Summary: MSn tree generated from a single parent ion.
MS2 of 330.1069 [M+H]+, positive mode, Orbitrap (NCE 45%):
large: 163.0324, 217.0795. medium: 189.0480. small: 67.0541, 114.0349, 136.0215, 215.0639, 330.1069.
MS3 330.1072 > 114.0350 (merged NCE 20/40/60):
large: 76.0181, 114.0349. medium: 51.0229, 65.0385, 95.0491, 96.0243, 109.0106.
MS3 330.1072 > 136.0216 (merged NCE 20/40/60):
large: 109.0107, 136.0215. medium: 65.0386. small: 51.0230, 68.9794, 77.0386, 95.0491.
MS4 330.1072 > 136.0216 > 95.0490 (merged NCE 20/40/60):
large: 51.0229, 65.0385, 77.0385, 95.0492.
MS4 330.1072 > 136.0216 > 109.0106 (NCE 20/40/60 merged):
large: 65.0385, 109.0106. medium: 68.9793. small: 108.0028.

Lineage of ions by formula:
C17H17FN3OS+ -(C12H12N2S)-> C5H5FNO+
C17H17FN3OS+ -(C10H11FN2O)-> C7H6NS+ -(CHN)-> C6H5S+
formula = C17H16FN3OS
smiles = Fc1ccc(OCC2CCN(c3nc4ccccc4s3)C2)nc1
